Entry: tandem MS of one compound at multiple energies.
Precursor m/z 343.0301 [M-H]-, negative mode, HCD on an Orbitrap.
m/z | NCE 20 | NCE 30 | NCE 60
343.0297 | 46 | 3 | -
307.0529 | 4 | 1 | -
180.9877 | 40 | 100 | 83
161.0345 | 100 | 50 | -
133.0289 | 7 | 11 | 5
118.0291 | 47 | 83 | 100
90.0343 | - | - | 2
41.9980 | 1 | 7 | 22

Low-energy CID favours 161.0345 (C8H5N2O2-), whereas high-energy CID favours 118.0291 (C7H4NO-).
Fragments	180.9877 C9H6ClS-; 161.0345 C8H5N2O2-; 118.0291 C7H4NO-; 41.9980 CNO-
Formula	C17H13ClN2O2S
Smiles	c1cc(C)cc2sc(C(=O)NN=Cc3cccc(O)c3)c(Cl)c12
Name	3-chloro-N'-(3-hydroxybenzylidene)-6-methyl-1-benzothiophene-2-carbohydrazide
